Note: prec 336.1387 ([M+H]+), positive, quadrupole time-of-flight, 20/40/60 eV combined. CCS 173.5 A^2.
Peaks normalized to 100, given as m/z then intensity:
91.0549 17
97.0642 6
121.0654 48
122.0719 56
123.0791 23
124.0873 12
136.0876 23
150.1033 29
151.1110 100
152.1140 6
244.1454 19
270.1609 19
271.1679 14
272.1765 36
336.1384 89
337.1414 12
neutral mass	335.1304
precursor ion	C16H22N3O3S+
fragments	150.1033 C8H12N3+, 122.0719 C6H8N3+, 121.0654 C8H9O+
formula	C16H21N3O3S
rdbe	8
smiles	c1(CS(=O)(=O)Cc2nnc(C3CCC3)n2C)cccc(OC)c1
